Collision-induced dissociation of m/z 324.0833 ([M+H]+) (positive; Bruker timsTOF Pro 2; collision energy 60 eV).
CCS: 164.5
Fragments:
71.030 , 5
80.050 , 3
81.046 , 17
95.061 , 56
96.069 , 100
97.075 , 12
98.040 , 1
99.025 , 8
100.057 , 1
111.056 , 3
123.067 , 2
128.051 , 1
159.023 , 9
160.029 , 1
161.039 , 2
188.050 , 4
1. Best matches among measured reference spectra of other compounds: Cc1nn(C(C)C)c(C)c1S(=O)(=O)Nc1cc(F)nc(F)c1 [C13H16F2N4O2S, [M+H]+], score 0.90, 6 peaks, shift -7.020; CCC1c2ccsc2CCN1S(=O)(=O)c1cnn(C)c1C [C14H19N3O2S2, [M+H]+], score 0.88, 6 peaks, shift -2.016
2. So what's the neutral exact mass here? 323.0751
3. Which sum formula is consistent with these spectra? C11H15F2N3O4S
4. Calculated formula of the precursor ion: C11H16F2N3O4S+
5. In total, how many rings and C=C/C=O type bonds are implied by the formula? 5
6. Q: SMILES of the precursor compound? Cc1nn(C)cc1S(=O)(=O)N1CCC(F)(F)C(C(=O)O)C1
7. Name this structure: 1-[(1,3-dimethyl-1H-pyrazol-4-yl)sulfonyl]-4,4-difluoropiperidine-3-carboxylic acid
